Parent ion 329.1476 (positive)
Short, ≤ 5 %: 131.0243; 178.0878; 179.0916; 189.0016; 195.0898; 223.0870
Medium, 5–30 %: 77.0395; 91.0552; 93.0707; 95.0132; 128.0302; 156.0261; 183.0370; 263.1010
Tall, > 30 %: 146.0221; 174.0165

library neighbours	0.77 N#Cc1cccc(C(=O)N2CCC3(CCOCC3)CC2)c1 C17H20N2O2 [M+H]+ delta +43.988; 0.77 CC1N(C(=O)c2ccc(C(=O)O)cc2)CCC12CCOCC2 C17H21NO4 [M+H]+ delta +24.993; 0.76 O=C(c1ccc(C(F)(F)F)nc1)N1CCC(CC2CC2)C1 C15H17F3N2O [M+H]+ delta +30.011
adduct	[M+H]+
candidate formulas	C11H25N2O7P (+1.2 ppm), C16H19F3N2O2 (+1.4 ppm), C12H29N2O2PS2 (-1.5 ppm), C11H17F5N6 (-9.6 ppm); 49 CHNOPSFCl formulas within 10 ppm
formula	C16H19F3N2O2
groups	amide; pyridine; pyrrolidine; trifluoromethyl
smiles	CCOC1CC2(CCN(C(=O)c3cccnc3C(F)(F)F)C2)C1
instrument	Bruker timsTOF Pro 2
collision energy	40 eV
ccs	171.7
